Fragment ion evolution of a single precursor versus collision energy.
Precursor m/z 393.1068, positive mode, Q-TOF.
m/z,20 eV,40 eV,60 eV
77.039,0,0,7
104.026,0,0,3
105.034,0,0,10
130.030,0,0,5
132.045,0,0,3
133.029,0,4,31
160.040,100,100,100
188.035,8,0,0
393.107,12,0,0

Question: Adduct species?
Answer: [M+H]+
Question: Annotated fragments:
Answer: 133.029 C8H5O2+
Question: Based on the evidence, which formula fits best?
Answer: C19H15F3N2O4
Question: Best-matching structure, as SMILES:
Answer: COc1ccc(N(CC(F)(F)F)C(=O)CN2C(=O)c3ccccc3C2=O)cc1
